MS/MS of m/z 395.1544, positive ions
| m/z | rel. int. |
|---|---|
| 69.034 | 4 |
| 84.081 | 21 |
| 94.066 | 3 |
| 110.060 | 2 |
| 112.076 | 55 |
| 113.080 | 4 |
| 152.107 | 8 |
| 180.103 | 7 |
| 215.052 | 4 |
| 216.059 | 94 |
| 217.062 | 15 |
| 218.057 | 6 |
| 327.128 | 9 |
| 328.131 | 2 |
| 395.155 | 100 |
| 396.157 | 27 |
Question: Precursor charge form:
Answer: [M+H]+
Question: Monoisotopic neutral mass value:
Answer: 394.1463
Question: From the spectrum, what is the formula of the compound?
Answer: C21H22N4O2S
Question: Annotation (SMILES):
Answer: O=C(Nc1ccc(-c2cn3ccsc3n2)cc1)C1CCN(C(=O)C2CC2)CC1
Question: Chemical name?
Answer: 1-cyclopropanecarbonyl-N-(4-{imidazo[2,1-b][1,3]thiazol-6-yl}phenyl)piperidine-4-carboxamide
Question: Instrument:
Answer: Bruker timsTOF Pro 2
Question: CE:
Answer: 20/40/60 eV combined
Question: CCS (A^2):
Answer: 189.3
